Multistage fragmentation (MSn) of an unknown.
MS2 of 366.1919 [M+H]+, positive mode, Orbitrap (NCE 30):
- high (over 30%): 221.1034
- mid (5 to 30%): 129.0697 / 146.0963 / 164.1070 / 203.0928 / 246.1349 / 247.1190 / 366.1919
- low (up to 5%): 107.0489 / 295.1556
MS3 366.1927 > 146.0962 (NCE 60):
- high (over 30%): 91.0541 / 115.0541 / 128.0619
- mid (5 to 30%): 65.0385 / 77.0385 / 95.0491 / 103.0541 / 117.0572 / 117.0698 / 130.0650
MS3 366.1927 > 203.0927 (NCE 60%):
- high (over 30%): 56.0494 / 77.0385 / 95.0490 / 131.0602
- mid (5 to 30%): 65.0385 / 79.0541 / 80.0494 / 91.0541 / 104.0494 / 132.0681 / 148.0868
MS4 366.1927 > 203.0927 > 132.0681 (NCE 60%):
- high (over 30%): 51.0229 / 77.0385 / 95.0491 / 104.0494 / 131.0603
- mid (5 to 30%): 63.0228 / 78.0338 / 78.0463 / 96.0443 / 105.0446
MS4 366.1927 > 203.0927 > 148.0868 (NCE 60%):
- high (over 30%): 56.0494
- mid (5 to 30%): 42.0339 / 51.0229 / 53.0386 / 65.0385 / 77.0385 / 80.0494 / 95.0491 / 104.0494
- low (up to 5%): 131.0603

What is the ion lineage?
C20H24N5O2+ -(C10H12N4O2)-> C10H12N+
C20H24N5O2+ -(C10H13NO)-> C10H11N4O+ -(C2HNO)-> C8H10N3+
1. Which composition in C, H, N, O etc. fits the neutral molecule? C20H23N5O2
2. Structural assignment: Cc1nn(C)c(C)c1-c1cc(C(=O)N2CCOC(c3ccccc3)C2)[nH]n1
